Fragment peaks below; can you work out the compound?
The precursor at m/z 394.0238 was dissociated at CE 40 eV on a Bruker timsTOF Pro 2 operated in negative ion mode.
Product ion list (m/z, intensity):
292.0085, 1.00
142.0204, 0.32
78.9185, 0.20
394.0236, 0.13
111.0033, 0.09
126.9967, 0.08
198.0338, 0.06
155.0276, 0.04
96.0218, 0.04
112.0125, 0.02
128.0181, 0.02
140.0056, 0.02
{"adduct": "[M-H]-", "formula": "C16H18BrN3O2S", "smiles": "COCc1csc(NC(=O)N2CC(Cc3ccccc3Br)C2)n1"}
